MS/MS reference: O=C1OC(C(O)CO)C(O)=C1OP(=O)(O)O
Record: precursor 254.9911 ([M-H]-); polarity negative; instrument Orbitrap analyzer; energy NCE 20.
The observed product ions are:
78.959 64 O3P-
96.969 22 H2O4P-
139.003 8 C6H3O4-
157.014 28 C6H5O5-
192.990 12 C5H6O6P-
194.969 5 C4H4O7P-
236.980 59 C6H6O8P-
254.990 100 C6H8O9P-
